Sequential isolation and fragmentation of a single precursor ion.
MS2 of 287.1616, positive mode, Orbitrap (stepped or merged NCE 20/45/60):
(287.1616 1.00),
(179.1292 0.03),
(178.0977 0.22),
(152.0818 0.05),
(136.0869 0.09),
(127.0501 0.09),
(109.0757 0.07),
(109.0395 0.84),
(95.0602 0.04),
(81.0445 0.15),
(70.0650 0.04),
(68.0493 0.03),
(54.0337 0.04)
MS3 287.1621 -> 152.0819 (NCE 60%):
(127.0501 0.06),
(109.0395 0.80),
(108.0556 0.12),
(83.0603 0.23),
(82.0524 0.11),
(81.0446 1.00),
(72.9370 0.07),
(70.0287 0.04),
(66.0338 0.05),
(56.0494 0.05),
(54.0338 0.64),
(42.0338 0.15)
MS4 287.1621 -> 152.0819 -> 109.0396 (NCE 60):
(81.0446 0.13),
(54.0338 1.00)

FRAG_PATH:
C14H19N6O+ -(C7H9N3)-> C7H10N3O+ -(C2H5N)-> C5H5N2O+
Give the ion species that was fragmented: [M+H]+
What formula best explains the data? C14H18N6O
Propose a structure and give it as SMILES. Cc1nccc(N2CCN(C(=O)c3cncn3C)CC2)n1
